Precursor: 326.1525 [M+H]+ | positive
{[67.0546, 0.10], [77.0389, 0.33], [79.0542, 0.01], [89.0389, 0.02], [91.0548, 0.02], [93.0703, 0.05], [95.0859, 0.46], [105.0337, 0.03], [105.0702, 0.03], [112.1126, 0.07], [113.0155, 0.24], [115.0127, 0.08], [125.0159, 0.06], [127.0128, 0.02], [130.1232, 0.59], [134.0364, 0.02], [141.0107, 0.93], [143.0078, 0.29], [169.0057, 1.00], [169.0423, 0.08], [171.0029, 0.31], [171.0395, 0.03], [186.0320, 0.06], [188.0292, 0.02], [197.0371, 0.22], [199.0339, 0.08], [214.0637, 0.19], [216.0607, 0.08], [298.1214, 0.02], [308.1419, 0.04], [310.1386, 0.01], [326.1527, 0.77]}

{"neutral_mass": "325.1445", "candidate_formulas": "C10H24ClN7OS (+0.2 ppm), C17H24ClNO3 (+2.3 ppm), C15H20F5NO (-3.9 ppm); 36 CHNOPSFCl formulas within 10 ppm", "formula": "C17H24ClNO3", "diagnostic_ions": "125.0159 = chlorobenzyl, 77.0389 = phenyl", "smiles": "C(=O)(Cc1cccc(Cl)c1OCC)NC1CCC(CO)CC1", "instrument": "Bruker timsTOF Pro 2", "collision_energy": "20/40/60 eV combined", "ccs": "179.1"}
